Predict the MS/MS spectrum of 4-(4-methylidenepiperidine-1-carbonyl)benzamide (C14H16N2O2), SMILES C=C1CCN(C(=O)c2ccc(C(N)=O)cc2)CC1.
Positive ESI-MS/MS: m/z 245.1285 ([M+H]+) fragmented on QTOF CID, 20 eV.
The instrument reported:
{"peakList": [[148.0396, 100.0, "C8H6NO2+"], [245.1289, 67.7, "C14H17N2O2+"], [216.1021, 6.9, "C13H14NO2+"], [177.0658, 6.7, "C9H9N2O2+"], [165.0660, 3.5, "C8H9N2O2+"], [134.0605, 2.7, "C8H8NO+"]]}
Collision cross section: 158.8
